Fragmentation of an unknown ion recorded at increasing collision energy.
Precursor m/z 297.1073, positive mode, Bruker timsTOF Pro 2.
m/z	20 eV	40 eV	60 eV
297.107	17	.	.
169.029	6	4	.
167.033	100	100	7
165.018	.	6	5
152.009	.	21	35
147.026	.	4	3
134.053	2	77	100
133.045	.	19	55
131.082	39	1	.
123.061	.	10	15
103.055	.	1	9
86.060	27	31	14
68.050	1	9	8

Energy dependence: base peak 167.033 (C9H8FS+) at low CE -> 134.053 (C9H7F+) at high CE.
Adduct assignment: [M+H]+
Which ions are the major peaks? 167.033 C9H8FS+; 152.009 C8H5FS+; 134.053 C9H7F+; 133.045 C9H6F+; 131.082 C5H11N2O2+; 123.061 C8H8F+; 86.060 C4H8NO+
Neutral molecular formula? C14H17FN2O2S
Connectivity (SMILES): O=C(NC1CCSc2ccc(F)cc21)C1CC(O)CN1
